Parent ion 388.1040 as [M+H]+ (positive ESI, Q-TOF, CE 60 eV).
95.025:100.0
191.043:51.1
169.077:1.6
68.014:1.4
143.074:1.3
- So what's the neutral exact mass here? 387.0961
- From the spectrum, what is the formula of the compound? C17H17ClF3N3O2
- What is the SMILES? C1CN(C(=O)c2cnn(CCC(F)(F)F)c2)CC(c2ccccc2Cl)O1
